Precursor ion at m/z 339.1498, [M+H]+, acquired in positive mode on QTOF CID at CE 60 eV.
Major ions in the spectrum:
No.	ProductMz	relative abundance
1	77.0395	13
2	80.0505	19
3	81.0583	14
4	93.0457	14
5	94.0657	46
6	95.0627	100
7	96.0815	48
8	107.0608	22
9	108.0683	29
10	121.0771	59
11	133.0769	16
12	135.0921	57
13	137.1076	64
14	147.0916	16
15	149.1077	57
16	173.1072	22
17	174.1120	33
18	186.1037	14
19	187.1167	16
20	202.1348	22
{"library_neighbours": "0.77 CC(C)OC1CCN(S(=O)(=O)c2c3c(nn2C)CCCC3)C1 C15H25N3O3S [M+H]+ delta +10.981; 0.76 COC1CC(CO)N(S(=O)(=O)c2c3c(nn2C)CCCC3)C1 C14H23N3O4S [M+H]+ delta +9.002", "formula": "C15H22N4O3S", "fragments": "137.1076 C8H13N2+; 135.0921 C8H11N2+; 121.0771 C7H9N2+; 108.0683 C6H8N2+; 107.0608 C6H7N2+; 96.0815 C6H10N+; 94.0657 C6H8N+; 80.0505 C5H6N+", "smiles": "Cn1nc2c(c1S(=O)(=O)N1CCCC3CC31C(N)=O)CCCC2"}
